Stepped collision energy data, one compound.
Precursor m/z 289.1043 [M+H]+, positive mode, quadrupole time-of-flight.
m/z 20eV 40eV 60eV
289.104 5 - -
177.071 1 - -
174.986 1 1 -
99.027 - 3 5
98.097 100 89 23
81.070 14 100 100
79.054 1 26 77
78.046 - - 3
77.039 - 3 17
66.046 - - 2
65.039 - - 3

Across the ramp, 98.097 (C6H12N+) is the base peak at the low end and 81.070 (C6H9+) at the high end.
Top-ranked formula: C12H20N2O2S2
Resolved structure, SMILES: CCc1ccc(S(=O)(=O)NC2(CN)CCCC2)s1
Title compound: N-[1-(aminomethyl)cyclopentyl]-5-ethylthiophene-2-sulfonamide
